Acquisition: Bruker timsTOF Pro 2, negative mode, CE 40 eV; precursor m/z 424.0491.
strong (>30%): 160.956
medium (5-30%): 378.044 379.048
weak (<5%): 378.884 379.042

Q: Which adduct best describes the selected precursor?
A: [M+HCOO]-
Q: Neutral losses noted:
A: CH2O2 (formic acid from the adduct) to 378.044
Q: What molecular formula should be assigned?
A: C17H15Cl2N3O3
Q: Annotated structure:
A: NC(=O)c1ccc(C(=O)N2CCC(Oc3ccc(Cl)c(Cl)c3)C2)nc1
